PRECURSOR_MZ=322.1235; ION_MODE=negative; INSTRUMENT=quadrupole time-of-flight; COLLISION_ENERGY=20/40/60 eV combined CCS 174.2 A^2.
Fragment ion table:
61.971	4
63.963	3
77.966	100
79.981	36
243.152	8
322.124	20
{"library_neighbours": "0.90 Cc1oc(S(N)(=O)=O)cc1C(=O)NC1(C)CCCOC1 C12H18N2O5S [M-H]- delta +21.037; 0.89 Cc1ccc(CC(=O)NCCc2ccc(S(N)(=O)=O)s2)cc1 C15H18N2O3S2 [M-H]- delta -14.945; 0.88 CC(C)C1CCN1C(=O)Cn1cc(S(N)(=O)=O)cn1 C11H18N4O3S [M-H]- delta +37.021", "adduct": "[M-H]-", "formula": "C15H21N3O3S", "precursor_ion": "C15H20N3O3S-", "smiles": "NS(=O)(=O)N1CCCC1C(=O)NCC1(c2ccccc2)CC1"}
